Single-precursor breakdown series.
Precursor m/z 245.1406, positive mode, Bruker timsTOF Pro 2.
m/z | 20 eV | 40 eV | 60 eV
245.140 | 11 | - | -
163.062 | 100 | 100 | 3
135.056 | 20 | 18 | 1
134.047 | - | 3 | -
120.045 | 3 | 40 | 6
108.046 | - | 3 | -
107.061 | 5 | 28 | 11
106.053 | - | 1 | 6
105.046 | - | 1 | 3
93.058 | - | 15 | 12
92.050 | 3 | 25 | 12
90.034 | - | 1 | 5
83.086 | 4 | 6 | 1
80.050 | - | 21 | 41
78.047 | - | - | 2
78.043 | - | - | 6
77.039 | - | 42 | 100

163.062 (C7H7N4O+) is most intense at low collision energy but is overtaken by 77.039 (C6H5+) at high collision energy.
Adduct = [M+H]+
Fragments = 163.062 C7H7N4O+; 77.039 C6H5+
Formula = C13H16N4O
Smiles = O=c1n(CC2CCCC2)nnn1-c1ccccc1
